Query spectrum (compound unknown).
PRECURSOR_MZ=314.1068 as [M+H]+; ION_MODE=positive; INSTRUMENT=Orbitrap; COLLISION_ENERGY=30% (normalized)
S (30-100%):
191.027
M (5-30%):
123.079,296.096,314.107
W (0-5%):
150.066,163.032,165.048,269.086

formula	C15H15N5OS
smiles	Cc1cc(CNC(=O)c2cc(-c3cccs3)nn2C)ncn1
